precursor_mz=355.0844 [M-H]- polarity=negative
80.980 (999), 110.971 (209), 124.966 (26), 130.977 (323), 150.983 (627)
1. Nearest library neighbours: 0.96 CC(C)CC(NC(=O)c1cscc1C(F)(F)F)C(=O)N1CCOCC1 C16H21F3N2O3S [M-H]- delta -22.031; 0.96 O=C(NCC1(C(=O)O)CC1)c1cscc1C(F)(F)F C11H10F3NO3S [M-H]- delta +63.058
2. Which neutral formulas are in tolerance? C15H15F3N4OS (-0.5 ppm), C11H14FN8O3P (+1.8 ppm), C10H19ClFN6O3P (-3.4 ppm), C20H15ClF2N2 (+7.0 ppm), C13H19ClF2N2O5 (-9.5 ppm); 113 CHNOPSFCl formulas within 10 ppm
3. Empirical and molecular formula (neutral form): C15H15F3N4OS
4. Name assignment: N-{[1-(pyridazin-3-yl)pyrrolidin-2-yl]methyl}-4-(trifluoromethyl)thiophene-3-carboxamide
5. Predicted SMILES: O=C(NCC1CCCN1c1cccnn1)c1cscc1C(F)(F)F
6. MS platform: Bruker timsTOF Pro 2
7. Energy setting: 60 eV
8. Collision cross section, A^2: 177.2
